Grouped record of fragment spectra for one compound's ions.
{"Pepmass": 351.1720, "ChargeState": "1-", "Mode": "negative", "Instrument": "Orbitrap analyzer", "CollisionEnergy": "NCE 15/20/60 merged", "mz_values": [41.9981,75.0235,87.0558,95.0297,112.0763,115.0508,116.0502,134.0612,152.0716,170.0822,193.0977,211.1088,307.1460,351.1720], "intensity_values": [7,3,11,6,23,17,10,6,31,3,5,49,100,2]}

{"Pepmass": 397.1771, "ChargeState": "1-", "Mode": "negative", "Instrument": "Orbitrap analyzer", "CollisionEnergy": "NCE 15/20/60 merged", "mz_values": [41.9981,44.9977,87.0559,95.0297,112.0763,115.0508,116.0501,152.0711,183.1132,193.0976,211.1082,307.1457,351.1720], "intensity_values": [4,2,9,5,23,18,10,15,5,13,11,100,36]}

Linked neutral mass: 352.1793 from 351.1720 as [M-H]-; 352.1789 from 397.1771 as [M+HCOO]-
{"formula": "C18H25FN2O4", "fragments": "from the [M+HCOO]- precursor, 351.1720 C18H24FN2O4-; 193.0976 C10H13N2O2-; 152.0711 C8H10NO2-; 115.0508 C4H7N2O2-; 112.0763 C6H10NO-", "smiles": "CC(O)C(NC(=O)C1CCCC1)C(=O)NCC(O)c1ccccc1F"}
